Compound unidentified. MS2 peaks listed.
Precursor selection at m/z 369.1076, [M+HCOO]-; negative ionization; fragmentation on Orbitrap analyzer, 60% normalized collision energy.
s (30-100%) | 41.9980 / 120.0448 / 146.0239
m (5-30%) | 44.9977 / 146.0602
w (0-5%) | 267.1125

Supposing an [M+HCOO]- ion, M works out to 369.1076 - 44.9982 = 324.1094 Da.
Taking C18H16N2O4 from the 33 candidates at 5 ppm (-5.0 ppm error, RDBE 12).
How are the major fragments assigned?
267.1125 C16H15N2O2-, loss of C3H2O4
146.0602 C9H8NO-, loss of C10H9NO5
146.0239 C8H4NO2-, loss of C11H13NO4
120.0448 C7H6NO-, loss of C12H11NO5
41.9980 CNO-, loss of C18H17NO5; cyanate
Final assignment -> 2,2'-ethane-1,2-diylbis(3-hydroxy-2,3-dihydro-1H-isoindol-1-one), C18H16N2O4, O=C1c2ccccc2C(O)N1CCN1C(=O)c2ccccc2C1O
